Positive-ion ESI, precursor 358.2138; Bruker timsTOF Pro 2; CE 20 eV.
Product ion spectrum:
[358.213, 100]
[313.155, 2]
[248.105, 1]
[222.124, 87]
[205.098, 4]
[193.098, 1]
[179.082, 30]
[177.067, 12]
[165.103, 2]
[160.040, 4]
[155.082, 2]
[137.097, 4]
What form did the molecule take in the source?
[M+H]+
What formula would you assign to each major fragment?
222.124 C11H16N3O2+; 205.098 C11H13N2O2+; 179.082 C9H11N2O2+; 177.067 C9H9N2O2+; 137.097 C9H13O+
What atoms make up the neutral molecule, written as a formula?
C20H27N3O3
RDBE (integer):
9
Detected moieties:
amide, pyrrolidine
Identify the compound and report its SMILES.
CN(C)C(=O)c1ncoc1C1C2CC1N(C(=O)CC(C1CC1)C1CC1)C2
